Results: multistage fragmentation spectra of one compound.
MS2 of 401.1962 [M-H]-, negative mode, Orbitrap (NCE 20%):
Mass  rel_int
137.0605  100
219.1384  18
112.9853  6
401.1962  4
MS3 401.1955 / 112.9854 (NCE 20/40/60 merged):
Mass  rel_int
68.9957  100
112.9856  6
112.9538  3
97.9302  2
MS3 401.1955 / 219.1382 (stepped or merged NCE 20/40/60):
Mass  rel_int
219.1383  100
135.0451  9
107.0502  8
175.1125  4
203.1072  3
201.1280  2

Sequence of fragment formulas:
C23H29O6-, minus C9H10O4 gives C14H19O2-
{"formula": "C23H30O6", "class": "Lipids and lipid-like molecules > Fatty Acyls > Fatty acid esters", "smiles": "CC=CC=CC=CC(=O)OC1C=C(C=O)C(O)(C(=O)O)C2(C)CCCC(C)(C)C12", "name": "Ustusoic acid B"}
